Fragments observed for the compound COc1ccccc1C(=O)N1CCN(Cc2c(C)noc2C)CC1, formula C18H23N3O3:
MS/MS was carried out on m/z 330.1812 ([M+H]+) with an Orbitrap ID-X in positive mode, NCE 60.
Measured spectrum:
# high, 30-100%
135.0436 [C8H7O2+], 68.0491 [C4H6N+]
# mid, 5-30%
110.0596 [C6H8NO+], 95.0487 [C6H7O+]
# low, 0-5%
79.0538 [C6H7+], 105.0442 [C6H5N2+], 43.0177
